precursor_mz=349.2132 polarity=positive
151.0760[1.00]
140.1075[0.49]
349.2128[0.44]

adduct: [M+H]+
formula: C19H28N2O4
precursor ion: C19H29N2O4+
fragments: 151.0760 C9H11O2+; 140.1075 C8H14NO+
smiles: COc1ccc(CN(C)C(=O)C(C)N2CC(O)(C3CC3)C2)cc1OC
name: 2-(3-cyclopropyl-3-hydroxyazetidin-1-yl)-N-[(3,4-dimethoxyphenyl)methyl]-N-methylpropanamide
instrument: Bruker timsTOF Pro 2
collision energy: 20 eV
ccs: 182.0
